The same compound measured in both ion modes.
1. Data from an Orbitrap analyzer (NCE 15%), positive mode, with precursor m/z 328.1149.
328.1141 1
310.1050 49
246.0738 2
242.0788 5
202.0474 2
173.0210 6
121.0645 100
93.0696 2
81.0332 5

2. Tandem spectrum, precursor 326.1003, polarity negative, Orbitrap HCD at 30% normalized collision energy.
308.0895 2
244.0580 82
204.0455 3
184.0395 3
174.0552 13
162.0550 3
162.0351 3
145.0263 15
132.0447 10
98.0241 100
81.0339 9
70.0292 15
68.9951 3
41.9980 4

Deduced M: 327.1076 from 328.1149 as [M+H]+; 327.1076 from 326.1003 as [M-H]-.
{"formula": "C16H16F3NO3", "fragments": "from the [M+H]+ precursor, 310.1050 C16H15F3NO2+, 242.0788 C12H11F3NO+, 173.0210 C8H4F3O+, 121.0645 C8H9O+, 81.0332 C5H5O+", "smiles": "CC(O)(CNC(=O)c1ccccc1C(F)(F)F)Cc1ccco1"}
